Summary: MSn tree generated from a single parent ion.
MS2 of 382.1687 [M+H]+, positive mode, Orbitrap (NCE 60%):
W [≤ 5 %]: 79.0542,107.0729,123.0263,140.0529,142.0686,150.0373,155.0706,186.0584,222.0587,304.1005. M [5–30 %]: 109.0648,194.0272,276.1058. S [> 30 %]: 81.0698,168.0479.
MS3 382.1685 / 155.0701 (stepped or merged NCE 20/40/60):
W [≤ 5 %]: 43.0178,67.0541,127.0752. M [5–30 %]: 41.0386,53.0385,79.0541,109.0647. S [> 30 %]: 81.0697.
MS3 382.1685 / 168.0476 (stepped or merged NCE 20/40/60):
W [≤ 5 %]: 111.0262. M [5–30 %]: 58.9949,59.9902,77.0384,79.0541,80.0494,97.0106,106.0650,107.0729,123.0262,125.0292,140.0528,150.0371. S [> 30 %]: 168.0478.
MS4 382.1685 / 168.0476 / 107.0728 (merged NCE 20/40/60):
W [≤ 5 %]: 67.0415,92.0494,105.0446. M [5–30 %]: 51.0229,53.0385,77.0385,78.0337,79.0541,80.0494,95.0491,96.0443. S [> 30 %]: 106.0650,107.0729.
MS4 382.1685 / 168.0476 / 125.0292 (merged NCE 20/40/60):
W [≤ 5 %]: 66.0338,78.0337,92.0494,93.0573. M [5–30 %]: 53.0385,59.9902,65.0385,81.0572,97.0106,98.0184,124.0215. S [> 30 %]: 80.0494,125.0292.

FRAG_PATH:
C19H28NO5S+, minus C11H17NO2S gives C8H11O3+
C19H28NO5S+, minus C11H18O4 gives C8H10NOS+, minus CHOS gives C7H9N+
C19H28NO5S+, minus C11H18O4 gives C8H10NOS+, minus C2H3O gives C6H7NS+
formula: C19H27NO5S
smiles: CCc1c(C)sc(NC(=O)C2CCCCC2C(=O)O)c1C(=O)OC(C)C
